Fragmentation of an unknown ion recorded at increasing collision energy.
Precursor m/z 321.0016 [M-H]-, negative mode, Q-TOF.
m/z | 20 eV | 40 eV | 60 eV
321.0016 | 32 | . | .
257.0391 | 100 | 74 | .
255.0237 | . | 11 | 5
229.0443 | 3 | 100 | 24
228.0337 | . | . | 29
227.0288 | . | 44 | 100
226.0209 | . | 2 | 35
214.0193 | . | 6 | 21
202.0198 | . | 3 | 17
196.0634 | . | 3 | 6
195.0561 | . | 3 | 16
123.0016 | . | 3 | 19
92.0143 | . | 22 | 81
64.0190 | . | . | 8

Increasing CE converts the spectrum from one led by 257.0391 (C13H9N2O2S-) to one led by 227.0288 (C12H7N2OS-).
formula	C13H10N2O4S2
smiles	O=c1[nH]c(-c2ccco2)nc2sc3c(c12)CCS(=O)(=O)C3
